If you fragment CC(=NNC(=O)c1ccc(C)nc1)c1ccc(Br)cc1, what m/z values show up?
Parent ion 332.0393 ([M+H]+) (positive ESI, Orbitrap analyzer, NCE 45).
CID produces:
Mass         intensity    Ion
======================================
94.0649      100          C6H8N+
135.0551     55           C7H7N2O+
93.0571      40           C6H7N+
119.0602     31           C7H7N2+
332.0395     6            C15H15BrN3O+
80.0493      3            C5H6N+
107.0602     3            C6H7N2+
92.0493      2            C6H6N+
197.9912     2            C8H9BrN+
137.0709     2            C7H9N2O+
120.0442     2            C7H6NO+
195.9757     2            C8H7BrN+
136.0630     2            C7H8N2O+
110.0598     2
